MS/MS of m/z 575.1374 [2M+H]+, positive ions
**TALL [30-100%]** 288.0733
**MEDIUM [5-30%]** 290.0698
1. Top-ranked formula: C12H17NO3S2
2. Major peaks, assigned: 288.0733 C12H18NO3S2+
3. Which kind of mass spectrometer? Bruker timsTOF Pro 2
4. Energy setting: 20 eV
5. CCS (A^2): 216.3
